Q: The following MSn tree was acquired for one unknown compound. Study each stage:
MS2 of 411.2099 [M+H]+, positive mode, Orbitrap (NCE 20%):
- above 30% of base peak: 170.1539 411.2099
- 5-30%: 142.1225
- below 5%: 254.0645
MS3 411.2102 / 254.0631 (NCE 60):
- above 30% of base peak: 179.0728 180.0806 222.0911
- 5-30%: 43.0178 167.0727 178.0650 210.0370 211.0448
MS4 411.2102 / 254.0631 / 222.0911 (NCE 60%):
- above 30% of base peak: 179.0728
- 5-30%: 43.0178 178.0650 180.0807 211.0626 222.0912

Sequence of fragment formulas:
C24H31N2O2S+, minus C9H19NO gives C15H12NOS+, minus S gives C15H12NO+
1. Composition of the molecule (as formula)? C24H30N2O2S
2. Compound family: Benzothiazines / Phenothiazines
3. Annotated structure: CC(=O)c1ccc2c(c1)N(CCCN1CCC(CCO)CC1)c1ccccc1S2
4. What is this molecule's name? Piperacetazine
